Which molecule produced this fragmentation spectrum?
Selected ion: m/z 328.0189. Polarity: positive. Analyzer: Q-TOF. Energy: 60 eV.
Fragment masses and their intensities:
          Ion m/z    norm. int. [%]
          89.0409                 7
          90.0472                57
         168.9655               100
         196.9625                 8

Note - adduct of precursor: [M+H]+
Calc. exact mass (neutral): 327.0106
Can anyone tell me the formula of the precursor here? C13H15BrNO4+
Determine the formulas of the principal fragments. 168.9655 C7H6Br+; 90.0472 C7H6+
Assign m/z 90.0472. C7H6+
Identify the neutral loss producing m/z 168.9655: C6H9NO4
Q: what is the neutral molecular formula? C13H14BrNO4
Unsaturation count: 7
Notes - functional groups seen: carboxylic acid; amide; benzene ring; morpholine; aryl bromide
Structure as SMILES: Cc1c(Br)cccc1C(=O)N1CCOC(C(=O)O)C1
